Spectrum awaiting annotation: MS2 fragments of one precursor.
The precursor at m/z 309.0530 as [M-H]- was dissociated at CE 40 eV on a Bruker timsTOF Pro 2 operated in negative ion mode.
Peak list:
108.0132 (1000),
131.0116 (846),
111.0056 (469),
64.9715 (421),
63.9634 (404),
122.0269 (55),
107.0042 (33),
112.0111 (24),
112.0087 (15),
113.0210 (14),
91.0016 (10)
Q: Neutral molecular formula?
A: C11H13F3N2O3S
Q: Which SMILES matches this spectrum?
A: CCNS(=O)(=O)CCNC(=O)c1ccc(F)c(F)c1F
